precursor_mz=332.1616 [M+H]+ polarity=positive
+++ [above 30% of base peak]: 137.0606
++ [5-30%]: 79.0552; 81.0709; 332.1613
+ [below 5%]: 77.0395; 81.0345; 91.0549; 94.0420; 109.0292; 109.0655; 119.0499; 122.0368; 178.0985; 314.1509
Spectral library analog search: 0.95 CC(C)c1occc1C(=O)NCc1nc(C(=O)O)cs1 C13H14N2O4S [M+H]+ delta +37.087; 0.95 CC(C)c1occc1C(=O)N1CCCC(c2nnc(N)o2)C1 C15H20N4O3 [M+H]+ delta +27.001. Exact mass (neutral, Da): 331.1532. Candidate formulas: C12H24F3N3O2S (+0.6 ppm), C17H21N3O4 (+3.4 ppm), C13H25F3NO3P (+5.8 ppm); 44 CHNOPSFCl formulas within 10 ppm. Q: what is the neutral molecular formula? C17H21N3O4. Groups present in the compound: carboxylic acid, amide, piperidine, furan, pyrazole. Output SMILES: CC(C)c1occc1C(=O)N1CCC(n2cc(C(=O)O)cn2)CC1. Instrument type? Bruker timsTOF Pro 2. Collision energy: 20/40/60 eV combined. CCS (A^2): 181.8.
